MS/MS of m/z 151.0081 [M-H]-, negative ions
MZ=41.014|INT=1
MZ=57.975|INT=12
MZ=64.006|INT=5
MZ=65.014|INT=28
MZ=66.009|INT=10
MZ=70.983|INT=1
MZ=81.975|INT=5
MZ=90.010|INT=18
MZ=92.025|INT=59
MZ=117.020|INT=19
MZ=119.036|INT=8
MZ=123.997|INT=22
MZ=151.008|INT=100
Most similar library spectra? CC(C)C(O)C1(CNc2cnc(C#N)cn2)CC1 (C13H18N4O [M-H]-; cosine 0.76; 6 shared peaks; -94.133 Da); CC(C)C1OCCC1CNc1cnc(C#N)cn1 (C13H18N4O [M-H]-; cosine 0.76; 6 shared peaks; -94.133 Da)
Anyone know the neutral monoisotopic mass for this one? 152.0157
Formulas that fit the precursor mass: C4H6ClFN2O (+0.7 ppm), C3H6FN2O2P (+1.9 ppm), C5H4N4S (-1.9 ppm), C6H10Cl2 (-3.8 ppm)
Which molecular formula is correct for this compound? C5H4N4S
Annotate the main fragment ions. 119.036 C5H3N4-, 117.020 C5HN4-
Which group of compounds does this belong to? Imidazopyrimidines / Purines and purine derivatives
Structural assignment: Sc1ncnc2nc[nH]c12
What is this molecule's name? mercaptopurine
Which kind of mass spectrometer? Orbitrap ID-X, MSn scans merged into one pseudo-MS2
Collision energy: merged NCE 20/40/45/60
